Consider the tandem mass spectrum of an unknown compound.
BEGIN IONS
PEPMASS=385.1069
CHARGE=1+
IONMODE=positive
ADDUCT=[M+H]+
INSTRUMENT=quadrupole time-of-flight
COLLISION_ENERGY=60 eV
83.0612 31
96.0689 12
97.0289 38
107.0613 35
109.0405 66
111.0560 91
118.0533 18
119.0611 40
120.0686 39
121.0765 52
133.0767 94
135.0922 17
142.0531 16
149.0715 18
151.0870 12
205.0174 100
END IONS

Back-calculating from [M+H]+, 385.1069 - 1.0073 yields a neutral mass of 384.0996 Da.
Mass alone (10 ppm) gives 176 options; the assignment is C19H17ClN4O3, error +1.8 ppm, RDBE 13.
So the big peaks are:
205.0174 C10H6ClN2O+, loss of C9H12N2O2
149.0715 C8H9N2O+, loss of C11H9ClN2O2
133.0767 C8H9N2+, loss of C11H9ClN2O3
121.0765 C7H9N2+, loss of C12H9ClN2O3
120.0686 C7H8N2+, loss of C12H10ClN2O3
119.0611 C7H7N2+, loss of C12H11ClN2O3
111.0560 C5H7N2O+, loss of C14H11ClN2O2
109.0405 C5H5N2O+, loss of C14H13ClN2O2
83.0612 C4H7N2+, loss of C15H11ClN2O3
Structural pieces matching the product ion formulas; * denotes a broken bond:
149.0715 *C1CCOC1c1nccn1C
111.0560 *OC(*)c1nccn1C
109.0405 *OC(*)c1nccn1C
83.0612 *c1nccn1C
Taken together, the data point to Cc1cc(Cl)cc2cc(-c3noc(C4CCOC4c4nccn4C)n3)oc12 (C19H17ClN4O3).
Exact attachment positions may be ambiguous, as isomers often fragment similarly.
